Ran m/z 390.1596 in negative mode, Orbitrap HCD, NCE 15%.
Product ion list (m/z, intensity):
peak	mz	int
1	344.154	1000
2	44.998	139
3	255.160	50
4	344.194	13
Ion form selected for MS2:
[M+HCOO]-
Based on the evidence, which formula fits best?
C17H23N5OS
SMILES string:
CC1CCCCC1NC(=O)CSc1nnc(-c2ccccc2)n1N
